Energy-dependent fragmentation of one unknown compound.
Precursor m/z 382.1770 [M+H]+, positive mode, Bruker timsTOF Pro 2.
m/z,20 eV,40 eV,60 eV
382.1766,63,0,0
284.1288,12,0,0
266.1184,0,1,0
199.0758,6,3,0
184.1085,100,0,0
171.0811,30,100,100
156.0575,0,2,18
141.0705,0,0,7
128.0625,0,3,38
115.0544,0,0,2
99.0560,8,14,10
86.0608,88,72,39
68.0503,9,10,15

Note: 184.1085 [C8H14N3O2+] is the top peak at low CE, replaced by 171.0811 [C12H11O+] once the energy is high.
FRAGMENTS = 284.1288 C17H18NO3+; 184.1085 C8H14N3O2+; 171.0811 C12H11O+; 128.0625 C10H8+; 99.0560 C4H7N2O+; 86.0608 C4H8NO+; 68.0503 C4H6N+
FORMULA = C21H23N3O4
SMILES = CCc1nnc(C2CC(O)CN2C(=O)Cc2cccc3ccc(OC)cc23)o1
